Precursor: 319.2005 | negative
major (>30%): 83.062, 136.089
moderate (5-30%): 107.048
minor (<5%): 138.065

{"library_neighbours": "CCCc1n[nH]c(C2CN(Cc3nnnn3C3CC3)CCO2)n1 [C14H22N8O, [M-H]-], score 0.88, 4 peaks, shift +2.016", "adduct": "[M-H]-", "formula": "C14H24N8O", "rdbe": "7", "name": "4-[(1-propyl-1H-1,2,3,4-tetrazol-5-yl)methyl]-2-(3-propyl-1H-1,2,4-triazol-5-yl)morpholine", "smiles": "CCCc1n[nH]c(C2CN(Cc3nnnn3CCC)CCO2)n1", "instrument": "Bruker timsTOF Pro 2", "collision_energy": "40 eV", "ccs": "175.7"}
